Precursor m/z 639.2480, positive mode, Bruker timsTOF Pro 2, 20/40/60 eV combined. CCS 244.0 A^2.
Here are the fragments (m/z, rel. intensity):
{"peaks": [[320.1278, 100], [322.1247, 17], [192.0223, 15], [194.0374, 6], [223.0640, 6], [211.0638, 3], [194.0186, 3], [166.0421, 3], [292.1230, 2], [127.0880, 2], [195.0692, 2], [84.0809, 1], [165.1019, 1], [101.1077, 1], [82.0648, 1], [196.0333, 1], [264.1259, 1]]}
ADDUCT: [2M+H]+
FORMULA: C15H18ClN5O
FRAGMENTS: 320.1278 C15H19ClN5O+
NAME: 1-{1-[1-(2-chlorophenyl)-5-methyl-1H-1,2,3-triazole-4-carbonyl]pyrrolidin-3-yl}methanamine
SMILES: Cc1c(C(=O)N2CCC(CN)C2)nnn1-c1ccccc1Cl
